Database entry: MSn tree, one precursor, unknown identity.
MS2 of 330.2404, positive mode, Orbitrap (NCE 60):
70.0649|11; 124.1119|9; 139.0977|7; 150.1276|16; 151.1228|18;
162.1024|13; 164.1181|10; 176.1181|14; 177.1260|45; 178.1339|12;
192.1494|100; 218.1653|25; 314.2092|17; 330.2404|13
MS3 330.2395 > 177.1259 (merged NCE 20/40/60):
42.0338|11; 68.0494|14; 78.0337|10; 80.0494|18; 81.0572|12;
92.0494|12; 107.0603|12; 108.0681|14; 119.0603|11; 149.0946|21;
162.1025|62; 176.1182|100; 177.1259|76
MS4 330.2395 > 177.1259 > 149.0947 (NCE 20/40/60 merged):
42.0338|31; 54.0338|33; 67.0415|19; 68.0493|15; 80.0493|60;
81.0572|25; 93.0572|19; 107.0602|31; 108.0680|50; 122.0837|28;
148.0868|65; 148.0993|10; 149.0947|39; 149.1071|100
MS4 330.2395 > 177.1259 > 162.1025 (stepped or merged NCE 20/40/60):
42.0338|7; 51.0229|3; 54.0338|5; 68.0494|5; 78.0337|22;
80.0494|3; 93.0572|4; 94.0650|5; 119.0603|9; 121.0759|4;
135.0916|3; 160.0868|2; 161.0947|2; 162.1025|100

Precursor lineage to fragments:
C17H28N7+ -(C7H13N4)-> C10H15N3+ -(C2H4)-> C8H11N3+
C17H28N7+ -(C7H13N4)-> C10H15N3+ -(CH3)-> C9H12N3+
1. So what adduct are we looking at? [M+H]+
2. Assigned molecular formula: C17H27N7
3. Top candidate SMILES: Cc1nc(N2CCN(CCn3nccn3)CC2)cc(C(C)(C)C)n1
